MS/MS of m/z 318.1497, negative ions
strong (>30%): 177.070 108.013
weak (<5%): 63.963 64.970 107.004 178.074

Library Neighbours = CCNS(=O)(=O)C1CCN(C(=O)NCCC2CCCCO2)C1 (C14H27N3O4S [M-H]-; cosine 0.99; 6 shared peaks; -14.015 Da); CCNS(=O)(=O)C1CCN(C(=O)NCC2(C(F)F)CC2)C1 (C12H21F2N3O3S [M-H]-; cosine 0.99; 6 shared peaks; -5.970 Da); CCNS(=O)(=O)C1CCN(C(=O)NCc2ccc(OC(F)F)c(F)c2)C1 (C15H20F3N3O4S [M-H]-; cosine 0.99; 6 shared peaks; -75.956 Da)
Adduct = [M-H]-
Formula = C13H25N3O4S
Fragments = 177.070 C6H13N2O2S-, 108.013 C2H6NO2S-, 107.004 C2H5NO2S-, 64.970 HO2S-, 63.963 O2S-
Smiles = C1(CCNC(=O)N2CCC(S(=O)(=O)NCC)C2)CCOC1
Instrument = Bruker timsTOF Pro 2
Collision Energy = 20/40/60 eV combined
Ccs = 172.6
